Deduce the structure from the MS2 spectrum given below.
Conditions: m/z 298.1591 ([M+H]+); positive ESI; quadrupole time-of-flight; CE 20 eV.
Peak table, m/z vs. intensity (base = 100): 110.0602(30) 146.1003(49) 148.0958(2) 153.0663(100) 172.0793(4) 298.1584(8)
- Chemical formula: C14H23N3O2S
- Inferred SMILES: c1(C)oc(CNC(=O)N2CCSC(C(C)C)C2)nc1C
